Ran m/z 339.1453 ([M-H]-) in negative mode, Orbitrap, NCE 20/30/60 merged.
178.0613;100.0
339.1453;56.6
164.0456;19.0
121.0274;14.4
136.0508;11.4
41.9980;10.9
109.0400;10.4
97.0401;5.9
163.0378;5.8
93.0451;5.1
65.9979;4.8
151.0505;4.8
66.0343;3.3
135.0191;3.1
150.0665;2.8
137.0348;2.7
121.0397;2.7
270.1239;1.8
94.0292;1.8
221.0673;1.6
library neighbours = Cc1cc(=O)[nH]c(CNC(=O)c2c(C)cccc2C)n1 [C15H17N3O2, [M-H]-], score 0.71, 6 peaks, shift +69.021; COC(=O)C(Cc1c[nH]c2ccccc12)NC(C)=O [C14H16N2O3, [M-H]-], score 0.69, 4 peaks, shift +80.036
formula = C18H20N4O3
precursor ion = C18H19N4O3-
diagnostic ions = 41.9980 = cyanate
name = 2-{3,6-DIMETHYL-4-OXO-4H,5H-[1,2]OXAZOLO[5,4-D]PYRIMIDIN-5-YL}-N-[2-(4-METHYLPHENYL)ETHYL]ACETAMIDE
smiles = Cc1ccc(CCNC(=O)Cn2c(C)nc3onc(C)c3c2=O)cc1
